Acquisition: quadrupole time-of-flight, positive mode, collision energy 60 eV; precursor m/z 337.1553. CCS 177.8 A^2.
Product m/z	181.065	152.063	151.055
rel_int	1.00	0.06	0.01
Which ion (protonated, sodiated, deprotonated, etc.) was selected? [M+H]+
Monoisotopic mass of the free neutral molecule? 336.1474
Formula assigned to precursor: C20H21N2O3+
Major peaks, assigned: 181.065 C13H9O+; 152.063 C12H8+
Suggest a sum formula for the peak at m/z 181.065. C13H9O+
Proposed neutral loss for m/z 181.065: C7H12N2O2
Empirical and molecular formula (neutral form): C20H20N2O3
How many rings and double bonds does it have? 12
What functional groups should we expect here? amide; benzene ring; piperidine
Can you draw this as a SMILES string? NC(=O)C1CCN(C(=O)C2c3ccccc3Oc3ccccc32)CC1
